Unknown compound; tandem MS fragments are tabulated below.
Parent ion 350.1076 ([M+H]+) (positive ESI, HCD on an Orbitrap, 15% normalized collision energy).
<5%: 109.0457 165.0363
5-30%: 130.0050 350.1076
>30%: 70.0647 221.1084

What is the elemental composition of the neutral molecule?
C17H17ClFN3O2
Structural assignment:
O=C(NCc1ccc(F)cc1)N1CCC(Oc2ccncc2Cl)C1
